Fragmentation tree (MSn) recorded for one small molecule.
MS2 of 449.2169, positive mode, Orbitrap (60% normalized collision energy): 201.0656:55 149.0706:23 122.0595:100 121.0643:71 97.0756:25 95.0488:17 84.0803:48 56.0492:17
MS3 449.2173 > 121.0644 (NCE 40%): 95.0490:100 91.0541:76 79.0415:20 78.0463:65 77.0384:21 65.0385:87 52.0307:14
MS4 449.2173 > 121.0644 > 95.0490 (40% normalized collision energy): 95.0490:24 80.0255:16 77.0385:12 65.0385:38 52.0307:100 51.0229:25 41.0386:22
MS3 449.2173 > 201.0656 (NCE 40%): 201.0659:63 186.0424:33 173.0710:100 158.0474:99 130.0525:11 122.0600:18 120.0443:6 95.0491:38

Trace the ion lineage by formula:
C25H29N4O4+ -(C17H20N4O3)-> C8H9O+ -(C2H2)-> C6H7O+
C25H29N4O4+ -(C14H20N2O2)-> C11H9N2O2+
ADDUCT: [M+H]+
FORMULA: C25H28N4O4
SMILES: COc1ccc(-n2nc(N3CCCC(C(=O)NCc4cccc(OC)c4)C3)ccc2=O)cc1
NAME: 1-[1-(4-METHOXYPHENYL)-6-OXO-1,6-DIHYDROPYRIDAZIN-3-YL]-N-[(3-METHOXYPHENYL)METHYL]PIPERIDINE-3-CARBOXAMIDE
